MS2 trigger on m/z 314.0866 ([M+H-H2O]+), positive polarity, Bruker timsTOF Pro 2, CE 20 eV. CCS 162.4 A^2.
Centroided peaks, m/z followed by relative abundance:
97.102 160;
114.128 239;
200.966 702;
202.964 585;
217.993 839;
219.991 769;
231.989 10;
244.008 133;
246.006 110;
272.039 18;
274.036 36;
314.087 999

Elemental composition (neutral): C13H22BrN3O2
Structure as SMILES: CCc1n[nH]c(C(=O)NC(C(C)C)C(C)(C)O)c1Br
